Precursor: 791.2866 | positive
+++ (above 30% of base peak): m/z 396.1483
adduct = [2M+H]+
formula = C22H22ClN3O2
instrument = Bruker timsTOF Pro 2
collision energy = 20 eV
ccs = 271.4
